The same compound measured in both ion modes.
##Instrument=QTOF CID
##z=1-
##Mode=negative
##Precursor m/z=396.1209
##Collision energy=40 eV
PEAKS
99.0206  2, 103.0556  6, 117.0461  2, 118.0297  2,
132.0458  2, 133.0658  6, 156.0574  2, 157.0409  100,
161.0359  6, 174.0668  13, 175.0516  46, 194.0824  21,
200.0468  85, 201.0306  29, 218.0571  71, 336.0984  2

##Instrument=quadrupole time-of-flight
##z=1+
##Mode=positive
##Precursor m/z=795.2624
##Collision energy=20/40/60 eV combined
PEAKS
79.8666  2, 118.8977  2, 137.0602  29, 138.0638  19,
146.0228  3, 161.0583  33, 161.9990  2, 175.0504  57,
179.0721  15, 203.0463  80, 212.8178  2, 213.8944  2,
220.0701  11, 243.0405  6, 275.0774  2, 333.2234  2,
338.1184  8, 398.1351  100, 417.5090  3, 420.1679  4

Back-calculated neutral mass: 397.1282 from 396.1209 as [M-H]-, 397.1276 from 795.2624 as [2M+H]+.
formula: C20H19N3O6
fragments: from the [2M+H]+ precursor, 398.1351 C20H20N3O6+, 203.0463 C10H7N2O3+, 179.0721 C10H11O3+, 175.0504 C9H7N2O2+, 137.0602 C8H9O2+
smiles: COc1cccc(C(CC(=O)O)NC(=O)Cn2c(=O)[nH]c3ccccc3c2=O)c1
